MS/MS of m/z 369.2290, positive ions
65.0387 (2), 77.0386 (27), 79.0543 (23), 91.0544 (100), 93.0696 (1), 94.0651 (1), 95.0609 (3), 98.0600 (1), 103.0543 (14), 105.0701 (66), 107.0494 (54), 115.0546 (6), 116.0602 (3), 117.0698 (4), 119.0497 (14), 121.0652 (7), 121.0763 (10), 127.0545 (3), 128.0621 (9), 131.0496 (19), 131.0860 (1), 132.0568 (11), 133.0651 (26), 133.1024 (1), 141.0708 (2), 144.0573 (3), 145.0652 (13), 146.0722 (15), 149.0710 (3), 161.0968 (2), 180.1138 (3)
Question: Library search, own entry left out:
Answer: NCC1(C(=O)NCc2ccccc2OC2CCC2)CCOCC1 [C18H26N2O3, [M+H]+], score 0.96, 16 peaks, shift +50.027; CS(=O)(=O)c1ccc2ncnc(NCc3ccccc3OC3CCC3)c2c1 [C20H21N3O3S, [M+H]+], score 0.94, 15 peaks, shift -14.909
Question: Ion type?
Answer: [M+H]+
Question: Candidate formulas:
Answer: C21H28N4O2 (+1.4 ppm), C16H34FN2O4P (-6.2 ppm), C17H24N10 (+8.6 ppm); 41 CHNOPSFCl formulas within 10 ppm
Question: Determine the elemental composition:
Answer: C21H28N4O2
Question: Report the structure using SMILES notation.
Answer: CN1C(=O)CC(CNCc2ccccc2OCC2CC2)C1c1cnn(C)c1
Question: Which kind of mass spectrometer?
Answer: Bruker timsTOF Pro 2
Question: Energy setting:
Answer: 60 eV
Question: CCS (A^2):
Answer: 191.8
